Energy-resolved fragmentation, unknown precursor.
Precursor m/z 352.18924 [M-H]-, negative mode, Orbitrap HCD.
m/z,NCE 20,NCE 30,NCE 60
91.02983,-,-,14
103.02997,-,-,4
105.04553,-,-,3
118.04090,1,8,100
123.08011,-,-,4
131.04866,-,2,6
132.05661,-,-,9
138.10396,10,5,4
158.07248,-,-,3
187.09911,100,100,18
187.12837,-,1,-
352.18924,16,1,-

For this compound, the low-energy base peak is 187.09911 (C10H11N4-) and the high-energy base peak is 118.04090 (C6H4N3-).
{"fragments": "187.09911 C10H11N4-, 118.04090 C6H4N3-, 91.02983 C5H3N2-", "formula": "C18H23N7O", "smiles": "CCCc1cc(NC(=O)N2CCN(c3ccc(C#N)cn3)CC2)n(C)n1"}
